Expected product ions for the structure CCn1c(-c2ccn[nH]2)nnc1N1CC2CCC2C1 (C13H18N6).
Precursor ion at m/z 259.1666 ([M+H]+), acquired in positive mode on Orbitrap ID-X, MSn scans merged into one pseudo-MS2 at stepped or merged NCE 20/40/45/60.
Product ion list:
(79.0542, 5) = C6H7+,(81.0699, 5) = C6H9+,(151.0728, 7),(163.0728, 19) = C6H7N6+,(189.0885, 13) = C8H9N6+
(203.1042, 7) = C9H11N6+,(231.1354, 7) = C11H15N6+,(259.1664, 100) = C13H19N6+
